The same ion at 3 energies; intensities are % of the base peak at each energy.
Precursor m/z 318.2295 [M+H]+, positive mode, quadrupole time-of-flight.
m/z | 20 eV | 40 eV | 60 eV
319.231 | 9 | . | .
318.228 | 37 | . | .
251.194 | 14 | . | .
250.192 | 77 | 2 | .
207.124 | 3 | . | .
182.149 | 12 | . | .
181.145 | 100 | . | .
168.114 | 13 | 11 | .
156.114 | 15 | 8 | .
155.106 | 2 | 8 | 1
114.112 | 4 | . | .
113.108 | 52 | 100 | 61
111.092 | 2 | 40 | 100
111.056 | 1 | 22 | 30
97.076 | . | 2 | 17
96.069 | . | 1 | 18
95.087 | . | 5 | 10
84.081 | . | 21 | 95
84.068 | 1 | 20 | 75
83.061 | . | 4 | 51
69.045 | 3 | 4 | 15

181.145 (C9H17N4+) dominates at low energy and 111.092 (C6H11N2+) at high energy.
Question: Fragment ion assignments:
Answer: 250.192 C14H24N3O+, 181.145 C9H17N4+, 168.114 C8H14N3O+, 156.114 C7H14N3O+, 113.108 C6H13N2+, 111.092 C6H11N2+, 111.056 C5H7N2O+, 97.076 C5H9N2+
Question: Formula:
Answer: C17H27N5O
Question: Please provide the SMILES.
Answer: CCN1CCN(C(=O)NCCC2=CCCC2)CC1c1ncc[nH]1
